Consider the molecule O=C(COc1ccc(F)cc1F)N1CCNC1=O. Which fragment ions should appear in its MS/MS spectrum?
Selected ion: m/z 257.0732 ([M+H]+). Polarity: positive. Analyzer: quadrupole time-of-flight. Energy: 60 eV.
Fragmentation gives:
mz,intensity,formula
70.0294,12,C3H4NO+
74.0158,32,
75.0234,8,C6H3+
85.0399,100,C3H5N2O+
86.0476,10,C3H6N2O+
87.0563,12,C3H7N2O+
95.0298,92,
99.0563,46,C4H7N2O+
110.0160,12,C6H3FO+
113.0205,92,C6H3F2+
114.0284,12,C6H4F2+
115.0384,2,
127.0507,71,C5H7N2O2+
141.0160,7,C7H3F2O+
CCS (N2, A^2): 151.5
